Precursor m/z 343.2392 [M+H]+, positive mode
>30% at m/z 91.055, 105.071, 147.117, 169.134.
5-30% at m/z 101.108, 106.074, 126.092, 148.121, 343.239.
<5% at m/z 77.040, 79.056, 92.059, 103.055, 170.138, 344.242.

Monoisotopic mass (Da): 342.2307. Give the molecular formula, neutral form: C21H30N2O2. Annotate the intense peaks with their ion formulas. 169.134 C9H17N2O+; 147.117 C11H15+; 126.092 C7H12NO+; 101.108 C5H13N2+. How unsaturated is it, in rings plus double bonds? 8. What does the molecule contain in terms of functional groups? amide, benzene ring. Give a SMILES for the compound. C1CC1C(=O)N1CCCN(C(=O)C(CC)(CC)c2ccccc2)CC1. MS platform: Bruker timsTOF Pro 2. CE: 20/40/60 eV combined. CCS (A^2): 176.2.
